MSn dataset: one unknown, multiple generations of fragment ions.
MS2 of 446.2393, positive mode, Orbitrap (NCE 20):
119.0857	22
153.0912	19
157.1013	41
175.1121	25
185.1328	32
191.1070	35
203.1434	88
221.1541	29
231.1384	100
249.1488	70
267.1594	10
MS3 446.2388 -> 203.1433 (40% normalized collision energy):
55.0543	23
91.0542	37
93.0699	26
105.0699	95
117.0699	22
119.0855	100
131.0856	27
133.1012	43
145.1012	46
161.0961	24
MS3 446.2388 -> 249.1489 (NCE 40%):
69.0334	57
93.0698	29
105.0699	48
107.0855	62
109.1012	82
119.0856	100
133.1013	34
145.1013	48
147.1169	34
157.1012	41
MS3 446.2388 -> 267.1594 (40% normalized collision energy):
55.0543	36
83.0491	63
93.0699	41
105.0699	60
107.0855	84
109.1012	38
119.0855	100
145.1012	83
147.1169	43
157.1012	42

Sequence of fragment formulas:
C21H36NO9+ -(C7H17NO8)-> C14H19O+
C21H36NO9+ -(C6H15NO6)-> C15H21O3+
C21H36NO9+ -(C6H13NO5)-> C15H23O4+
Question: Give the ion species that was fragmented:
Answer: [M+NH4]+
Question: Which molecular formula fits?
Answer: C21H32O9
Question: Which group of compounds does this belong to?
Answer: Prenol lipids / Terpene glycosides
Question: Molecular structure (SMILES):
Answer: C=CC1(C)CC(O)C2C(C)C(=O)OC2C1C(C)=COC1OC(CO)C(O)C(O)C1O
